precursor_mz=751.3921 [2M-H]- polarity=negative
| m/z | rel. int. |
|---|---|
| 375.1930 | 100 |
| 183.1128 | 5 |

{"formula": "C20H28N2O5", "groups": "carboxylic acid; amide; lactam; methoxy; benzene ring", "smiles": "COc1cccc(C(C)(CC(=O)O)NC(=O)CN2CCCCCCC2=O)c1", "instrument": "Bruker timsTOF Pro 2", "collision_energy": "40 eV", "ccs": "268.1"}
